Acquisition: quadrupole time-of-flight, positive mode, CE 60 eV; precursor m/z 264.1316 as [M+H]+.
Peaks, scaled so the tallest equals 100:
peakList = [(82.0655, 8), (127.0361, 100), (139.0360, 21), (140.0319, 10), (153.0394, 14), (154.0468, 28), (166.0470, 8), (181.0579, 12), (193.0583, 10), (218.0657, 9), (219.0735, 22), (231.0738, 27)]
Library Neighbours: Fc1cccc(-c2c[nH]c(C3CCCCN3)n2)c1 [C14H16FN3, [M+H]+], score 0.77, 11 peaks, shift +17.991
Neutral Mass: 263.1234
Formula: C14H15F2N3
Rdbe: 8
Smiles: Fc1ccc(-c2cnc(C3CCNCC3)[nH]2)cc1F
